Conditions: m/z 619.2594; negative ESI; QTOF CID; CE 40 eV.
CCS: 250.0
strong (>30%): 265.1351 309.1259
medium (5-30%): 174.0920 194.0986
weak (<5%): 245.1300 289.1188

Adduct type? [2M-H]-. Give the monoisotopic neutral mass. 310.1329. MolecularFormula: C15H19FN2O4. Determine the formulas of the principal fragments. 309.1259 C15H18FN2O4-; 194.0986 C11H13FNO-; 174.0920 C11H12NO-. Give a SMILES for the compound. CC(C)CC(=O)Nc1ccc(C(=O)NC(C)C(=O)O)cc1F. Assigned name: (2R)-2-{[3-fluoro-4-(3-methylbutanamido)phenyl]formamido}propanoic acid.
